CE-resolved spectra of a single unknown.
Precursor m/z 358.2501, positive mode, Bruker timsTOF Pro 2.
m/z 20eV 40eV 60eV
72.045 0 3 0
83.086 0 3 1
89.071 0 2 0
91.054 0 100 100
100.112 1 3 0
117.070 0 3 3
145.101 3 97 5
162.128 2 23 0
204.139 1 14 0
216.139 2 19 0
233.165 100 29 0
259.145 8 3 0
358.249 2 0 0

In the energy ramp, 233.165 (C14H21N2O+) starts as the base peak and 91.054 (C7H7+) ends as it.
Q: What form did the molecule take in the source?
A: [M+H]+
Q: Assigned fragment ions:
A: 233.165 C14H21N2O+; 216.139 C14H18NO+; 204.139 C13H18NO+; 162.128 C11H16N+; 145.101 C11H13+; 91.054 C7H7+
Q: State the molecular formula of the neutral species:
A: C21H31N3O2
Q: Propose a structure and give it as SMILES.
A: O=C(CCNC(=O)NC1CCCCC1)NCC1(c2ccccc2)CCC1
